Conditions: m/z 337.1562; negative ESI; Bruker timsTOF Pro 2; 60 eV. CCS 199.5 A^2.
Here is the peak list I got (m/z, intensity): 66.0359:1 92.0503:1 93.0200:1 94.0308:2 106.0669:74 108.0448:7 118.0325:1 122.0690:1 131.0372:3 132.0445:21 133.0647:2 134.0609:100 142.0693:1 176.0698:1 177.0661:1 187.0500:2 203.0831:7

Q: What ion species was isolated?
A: [M-H]-
Q: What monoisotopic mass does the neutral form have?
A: 338.1630
Q: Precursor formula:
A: C20H21N2O3-
Q: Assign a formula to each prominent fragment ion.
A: 203.0831 C11H11N2O2-; 134.0609 C8H8NO-; 132.0445 C8H6NO-; 108.0448 C6H6NO-; 106.0669 C7H8N-
Q: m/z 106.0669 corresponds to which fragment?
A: C7H8N-
Q: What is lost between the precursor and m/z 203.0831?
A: C9H10O
Q: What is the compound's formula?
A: C20H22N2O3
Q: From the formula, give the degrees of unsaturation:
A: 11
Q: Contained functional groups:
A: amide, alcohol, benzene ring, pyridine
Q: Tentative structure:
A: O=C(NC1CC(CO)(c2ccccc2)C1)c1cc(C2CC2)[nH]c(=O)c1
Q: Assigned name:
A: 6-cyclopropyl-2-oxo-N-[(1r,3r)-3-(hydroxymethyl)-3-phenylcyclobutyl]-1,2-dihydropyridine-4-carboxamide
